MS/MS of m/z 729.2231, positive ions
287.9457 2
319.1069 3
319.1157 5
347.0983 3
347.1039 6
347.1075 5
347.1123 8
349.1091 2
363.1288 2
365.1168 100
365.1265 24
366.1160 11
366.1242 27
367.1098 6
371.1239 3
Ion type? [2M+H]+
What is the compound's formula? C17H20N2O5S
Annotated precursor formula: C34H41N4O10S2+
Main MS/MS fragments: 365.1168 C17H21N2O5S+
MS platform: Bruker timsTOF Pro 2
Which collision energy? 20 eV
